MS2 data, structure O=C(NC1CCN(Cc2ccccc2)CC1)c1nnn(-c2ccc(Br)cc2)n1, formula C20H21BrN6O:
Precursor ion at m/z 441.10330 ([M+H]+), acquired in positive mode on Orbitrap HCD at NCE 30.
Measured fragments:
peak 217.13359 I=100 <C13H17N2O+>; peak 91.05382 I=49 <C7H7+>; peak 174.12756 I=5 <C12H16N+>; peak 111.09120 I=4 <C6H11N2+>; peak 172.11193 I=3 <C12H14N+>; peak 82.06470 I=2 <C5H8N+>; peak 196.97096 I=2
